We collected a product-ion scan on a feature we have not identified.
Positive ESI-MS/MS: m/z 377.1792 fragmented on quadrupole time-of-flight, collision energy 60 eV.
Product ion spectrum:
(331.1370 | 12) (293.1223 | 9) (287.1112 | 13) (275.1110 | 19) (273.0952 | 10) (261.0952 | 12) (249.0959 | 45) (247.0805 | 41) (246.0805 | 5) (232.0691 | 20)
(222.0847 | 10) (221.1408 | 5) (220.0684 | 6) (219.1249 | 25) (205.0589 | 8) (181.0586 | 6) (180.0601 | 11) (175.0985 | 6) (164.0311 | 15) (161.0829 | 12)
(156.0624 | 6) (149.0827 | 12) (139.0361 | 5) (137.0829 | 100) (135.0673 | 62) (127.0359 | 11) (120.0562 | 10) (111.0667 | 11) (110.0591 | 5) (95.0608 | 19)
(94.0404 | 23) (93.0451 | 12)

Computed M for [M+H]+: 377.1792 - 1.0073 = 376.1719
Considering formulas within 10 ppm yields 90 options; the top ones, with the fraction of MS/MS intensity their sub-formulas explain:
C14H28N6O2S2 +1.1 ppm, 73%
C10H24F3N8O2P +1.9 ppm, 72%
C19H22F2N4O2 +2.2 ppm, 85%
C13H24N6O7 +3.4 ppm, 72%
Fragments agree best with C19H22F2N4O2, which has 10 rings plus double bonds and a +2.2 ppm error.
Formulas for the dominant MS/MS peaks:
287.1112 C15H13F2N4+, loss of C4H10O2
275.1110 C14H13F2N4+, loss of C5H10O2
249.0959 C12H11F2N4+, loss of C7H12O2
247.0805 C12H9F2N4+, loss of C7H14O2
232.0691 C12H8F2N3+, loss of C7H15NO2
164.0311 C9H4F2N+, loss of C10H19N3O2
94.0404 C4H4N3+, loss of C15H19F2NO2
Pieces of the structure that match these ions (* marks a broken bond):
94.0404 *Nc1ccnc(*)n1
Everything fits C1CN(c2nccc(NC3CCCOC3)n2)CC(c2ccc(F)c(F)c2)O1, a C19H22F2N4O2 molecule.
